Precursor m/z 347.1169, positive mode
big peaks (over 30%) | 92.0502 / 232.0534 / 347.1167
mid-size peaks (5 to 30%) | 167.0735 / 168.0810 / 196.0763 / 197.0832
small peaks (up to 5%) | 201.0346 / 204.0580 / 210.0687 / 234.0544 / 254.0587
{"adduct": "[M+H]+", "candidate_formulas": "C10H17F3N4O6 (-1.1 ppm), C10H21Cl2FN6O2 (+2.6 ppm), C15H22O7S (+2.9 ppm), C18H19ClN2O3 (+3.5 ppm); 91 CHNOPSFCl formulas within 10 ppm", "formula": "C18H19ClN2O3", "fragments": "232.0534 C13H11ClNO+; 196.0763 C13H10NO+; 168.0810 C12H10N+; 167.0735 C12H9N+; 92.0502 C6H6N+", "groups": "carboxylic acid, tertiary amine, benzene ring, pyridine, pyrrolidine, aryl chloride", "smiles": "O=C(O)C1CCCN1Cc1cc(Cl)ccc1OCc1cccnc1", "instrument": "Bruker timsTOF Pro 2", "collision_energy": "20/40/60 eV combined"}
